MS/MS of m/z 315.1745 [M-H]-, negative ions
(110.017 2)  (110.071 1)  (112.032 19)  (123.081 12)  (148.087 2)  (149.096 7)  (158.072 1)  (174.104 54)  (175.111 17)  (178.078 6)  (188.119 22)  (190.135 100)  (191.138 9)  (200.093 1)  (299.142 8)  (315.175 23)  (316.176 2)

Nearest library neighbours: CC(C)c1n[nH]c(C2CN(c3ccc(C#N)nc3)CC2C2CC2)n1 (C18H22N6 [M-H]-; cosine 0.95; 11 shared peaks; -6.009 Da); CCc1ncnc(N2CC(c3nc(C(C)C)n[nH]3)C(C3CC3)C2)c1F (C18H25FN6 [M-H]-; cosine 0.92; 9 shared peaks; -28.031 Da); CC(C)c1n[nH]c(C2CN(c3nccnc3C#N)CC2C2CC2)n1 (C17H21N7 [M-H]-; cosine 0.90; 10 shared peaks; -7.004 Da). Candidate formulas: C15H28N2O3S (-0.9 ppm), C16H21FN6 (+1.9 ppm), C15H25F5O (-2.5 ppm), C12H26F2N2O5 (+2.5 ppm), C15H28F4S (-9.5 ppm); 23 CHNOPSFCl formulas within 10 ppm. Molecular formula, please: C16H21FN6. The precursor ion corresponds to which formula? C16H20FN6-. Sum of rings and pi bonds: 9. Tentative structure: CC(C)c1n[nH]c(C2CN(c3cc(F)ncn3)CC2C2CC2)n1. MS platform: Bruker timsTOF Pro 2. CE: 40 eV. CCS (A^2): 180.2.
